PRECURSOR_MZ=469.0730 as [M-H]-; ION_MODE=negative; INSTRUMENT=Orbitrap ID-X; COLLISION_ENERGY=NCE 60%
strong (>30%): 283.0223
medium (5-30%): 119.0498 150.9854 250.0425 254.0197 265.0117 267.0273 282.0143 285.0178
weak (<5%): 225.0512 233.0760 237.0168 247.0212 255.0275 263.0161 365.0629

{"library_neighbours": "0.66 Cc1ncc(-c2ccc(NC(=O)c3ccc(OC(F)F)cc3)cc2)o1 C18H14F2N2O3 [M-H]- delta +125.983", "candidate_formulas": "C18H17F2N4O7P (0.0 ppm), C25H17F3O4S (+0.7 ppm), C14H17ClF6N4O5 (+2.4 ppm), C18H21Cl2N6O3P (+2.8 ppm), C15H10F4N10O4 (-4.2 ppm); 222 CHNOPSFCl formulas within 5 ppm", "formula": "C25H17F3O4S", "class": "Cinnamic acids", "smiles": "CC(F)(F)c1cc(F)ccc1-c1sc2cc(O)ccc2c1Oc1ccc(C=CC(=O)O)cc1"}
